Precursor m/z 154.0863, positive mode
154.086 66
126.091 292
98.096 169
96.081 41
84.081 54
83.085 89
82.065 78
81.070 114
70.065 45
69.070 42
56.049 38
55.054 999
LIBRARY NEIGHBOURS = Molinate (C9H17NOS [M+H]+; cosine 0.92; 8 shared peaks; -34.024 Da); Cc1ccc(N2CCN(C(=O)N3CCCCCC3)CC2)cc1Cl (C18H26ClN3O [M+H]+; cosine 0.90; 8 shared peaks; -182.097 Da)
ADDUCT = [M+H-H2O]+
FORMULA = C8H13NO3
SMILES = O=C(O)CC1CCCCNC1=O
NAME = 2-(2-oxoazepan-3-yl)acetic acid
INSTRUMENT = Orbitrap ID-X
COLLISION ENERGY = NCE 45%
